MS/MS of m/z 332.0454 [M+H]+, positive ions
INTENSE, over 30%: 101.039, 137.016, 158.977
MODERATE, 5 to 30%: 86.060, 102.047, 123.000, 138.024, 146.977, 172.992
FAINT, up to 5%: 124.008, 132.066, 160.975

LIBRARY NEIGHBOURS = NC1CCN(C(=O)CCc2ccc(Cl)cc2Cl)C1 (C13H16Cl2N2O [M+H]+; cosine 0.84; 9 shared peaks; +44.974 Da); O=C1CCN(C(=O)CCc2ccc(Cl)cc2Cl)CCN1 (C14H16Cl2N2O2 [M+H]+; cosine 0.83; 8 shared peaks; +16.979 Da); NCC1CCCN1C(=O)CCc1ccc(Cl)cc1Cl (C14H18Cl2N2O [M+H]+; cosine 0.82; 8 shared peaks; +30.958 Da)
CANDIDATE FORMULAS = C14H15Cl2NO4 (+0.9 ppm), C9H15Cl2F4NO3 (+4.9 ppm), C7H12Cl2FN7O3 (+5.6 ppm); 90 CHNOPSFCl formulas within 10 ppm
FORMULA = C14H15Cl2NO4
PRECURSOR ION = C14H16Cl2NO4+
FRAGMENTS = 158.977 C7H5Cl2+; 137.016 C8H6Cl+; 101.039 C8H5+
SMILES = O=C(O)C1CN(C(=O)CCc2ccc(Cl)cc2Cl)CCO1
NAME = 4-[3-(2,4-dichlorophenyl)propanoyl]morpholine-2-carboxylic acid
INSTRUMENT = Bruker timsTOF Pro 2
COLLISION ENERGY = 60 eV
CCS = 163.5
